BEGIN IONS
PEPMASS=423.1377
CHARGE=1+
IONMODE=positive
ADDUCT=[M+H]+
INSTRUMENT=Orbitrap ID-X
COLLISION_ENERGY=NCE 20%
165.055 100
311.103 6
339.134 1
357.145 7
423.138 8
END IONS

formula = C23H22N2O4S
smiles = COc1cccc(C(=O)Nc2ccc3c(c2)N(C(=O)c2cccs2)CCC3)c1OC
